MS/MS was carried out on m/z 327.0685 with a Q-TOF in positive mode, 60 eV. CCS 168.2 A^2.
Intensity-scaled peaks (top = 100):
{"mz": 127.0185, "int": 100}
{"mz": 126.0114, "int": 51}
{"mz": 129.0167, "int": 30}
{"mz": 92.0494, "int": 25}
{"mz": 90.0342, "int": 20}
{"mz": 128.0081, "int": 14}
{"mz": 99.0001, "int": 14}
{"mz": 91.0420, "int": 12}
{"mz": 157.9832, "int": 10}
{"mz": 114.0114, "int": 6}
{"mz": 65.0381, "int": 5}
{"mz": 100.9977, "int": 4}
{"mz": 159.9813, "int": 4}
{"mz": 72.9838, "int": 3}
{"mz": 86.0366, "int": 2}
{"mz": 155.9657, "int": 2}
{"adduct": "[M+H]+", "formula": "C13H15ClN4O2S", "smiles": "C1(Cn2c(SCc3ccc(Cl)cn3)n[nH]c2=O)CCCO1", "name": "3-{[(5-chloropyridin-2-yl)methyl]sulfanyl}-4-[(oxolan-2-yl)methyl]-4,5-dihydro-1H-1,2,4-triazol-5-one"}
